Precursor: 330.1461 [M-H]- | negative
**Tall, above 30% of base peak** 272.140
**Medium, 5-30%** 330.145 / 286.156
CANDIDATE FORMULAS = C17H21N3O4 (+0.5 ppm), C10H18FN9O3 (+5.2 ppm), C9H22FN5O7 (+9.2 ppm); 44 CHNOPSFCl formulas within 10 ppm
FORMULA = C17H21N3O4
RDBE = 9
SMILES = CC(C)CCn1ccc(NC(=O)c2cccc(OCC(=O)O)c2)n1
INSTRUMENT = Bruker timsTOF Pro 2
COLLISION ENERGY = 20 eV
CCS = 176.3
